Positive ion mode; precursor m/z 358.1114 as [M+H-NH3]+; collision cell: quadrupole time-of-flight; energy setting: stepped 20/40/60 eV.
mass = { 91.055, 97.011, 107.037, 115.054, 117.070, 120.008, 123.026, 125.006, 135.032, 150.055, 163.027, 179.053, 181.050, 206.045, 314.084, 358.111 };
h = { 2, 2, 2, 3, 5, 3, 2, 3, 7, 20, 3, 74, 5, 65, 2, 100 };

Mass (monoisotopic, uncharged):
374.1300
Ion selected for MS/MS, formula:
C19H20NO4S+
Main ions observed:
206.045 C10H8NO4+; 179.053 C10H11OS+; 150.055 C8H8NO2+
If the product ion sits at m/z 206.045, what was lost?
C9H12S
Formula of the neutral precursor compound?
C19H22N2O4S
Substructures:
amide; methoxy; benzene ring; thiophene
Suggested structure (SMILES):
COc1cc(NC(=O)c2cc3c(s2)CCCCC3)c(C(N)=O)cc1OC
Name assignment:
N-(2-carbamoyl-4,5-dimethoxyphenyl)-4H,5H,6H,7H,8H-cyclohepta[b]thiophene-2-carboxamide
